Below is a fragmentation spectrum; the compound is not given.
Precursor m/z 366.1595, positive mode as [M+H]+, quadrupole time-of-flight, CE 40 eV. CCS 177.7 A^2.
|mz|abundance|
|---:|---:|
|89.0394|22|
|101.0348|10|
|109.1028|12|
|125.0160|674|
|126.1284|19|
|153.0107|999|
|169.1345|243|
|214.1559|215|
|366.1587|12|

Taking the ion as [M+H]+, the neutral mass is 366.1595 - 1.0073 = 365.1522 Da.
Entry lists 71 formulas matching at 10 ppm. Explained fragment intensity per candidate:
C16H23N5O3S +0.2 ppm, 100%
C13H21F2N5O5 +3.1 ppm, 100%
C11H18F3N9O2 -3.6 ppm, 100%
C18H24ClN3O3 +4.4 ppm, 100%
C21H20FN3O2 -4.7 ppm, 100%
Fragment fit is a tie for C18H24ClN3O3 and C16H23N5O3S. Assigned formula C18H24ClN3O3 (+4.4 ppm, RDBE 8).
Fragment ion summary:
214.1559 C10H20N3O2+, loss of C8H5ClO
169.1345 C9H17N2O+, loss of C9H8ClNO2
153.0107 C8H6ClO+, loss of C10H19N3O2
125.0160 C7H6Cl+, loss of C11H19N3O3; chlorobenzyl
Pieces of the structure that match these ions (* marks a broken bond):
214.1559 *NC(=O)C(=O)NCCCC1CCNCC1
169.1345 *C(=O)NCCCC1CCNCC1
153.0107 *C1COc2ccc(Cl)cc21
With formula C18H24ClN3O3, the structure that explains the spectrum is O=C(NCCCC1CCNCC1)C(=O)NC1COc2ccc(Cl)cc21.
